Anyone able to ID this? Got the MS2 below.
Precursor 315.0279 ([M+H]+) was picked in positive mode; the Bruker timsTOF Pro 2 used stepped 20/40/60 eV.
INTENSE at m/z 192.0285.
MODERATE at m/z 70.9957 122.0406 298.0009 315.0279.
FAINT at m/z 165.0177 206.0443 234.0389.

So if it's [M+H]+, the molecule itself is 315.0279 - 1.0073 = 314.0206 Da.
formula_candidates=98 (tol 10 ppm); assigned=C12H11FN2O3S2; error=+3.5 ppm; rdbe=8
Going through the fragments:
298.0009 C12H9FNO3S2+, loss of ammonia (H3N)
192.0285 C10H7FNS+, loss of C2H5NO3S
Possible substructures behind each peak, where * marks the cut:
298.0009 *C(=O)CS(=O)(=O)Cc1csc(-c2ccc(F)cc2)n1
192.0285 *Cc1csc(-c2ccc(F)cc2)n1
Assigned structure NC(=O)CS(=O)(=O)Cc1csc(-c2ccc(F)cc2)n1; molecular formula C12H11FN2O3S2.
